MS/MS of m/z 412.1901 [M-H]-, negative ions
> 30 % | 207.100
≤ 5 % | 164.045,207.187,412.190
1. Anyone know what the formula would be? C20H24FN7O2
2. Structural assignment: CC(C)C(NC(=O)NC1CCC(c2ccc(F)cc2)C1)c1nc(-c2nnc[nH]2)no1
3. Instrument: Bruker timsTOF Pro 2
4. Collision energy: 20 eV
5. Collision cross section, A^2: 198.9
